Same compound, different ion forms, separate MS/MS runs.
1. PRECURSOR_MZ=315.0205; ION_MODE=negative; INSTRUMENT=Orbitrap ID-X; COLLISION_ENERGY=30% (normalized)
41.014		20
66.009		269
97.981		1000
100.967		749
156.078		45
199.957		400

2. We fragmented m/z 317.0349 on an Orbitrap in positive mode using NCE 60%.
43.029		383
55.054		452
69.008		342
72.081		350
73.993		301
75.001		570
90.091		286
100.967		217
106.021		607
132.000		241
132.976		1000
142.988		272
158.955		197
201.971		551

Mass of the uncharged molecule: 316.0278 from 315.0205 as [M-H]-, 316.0276 from 317.0349 as [M+H]+.
Question: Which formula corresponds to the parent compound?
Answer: C8H11F3N4O2S2
Question: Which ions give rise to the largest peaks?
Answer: from the [M+H]+ precursor, 201.971 C3H3F3N3S2+; 72.081 C4H10N+; 69.008 C2HN2O+; 55.054 C4H7+; 43.029 CH3N2+
Question: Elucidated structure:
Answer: CC(CO)CNC(=O)Nc1nnc(SC(F)(F)F)s1
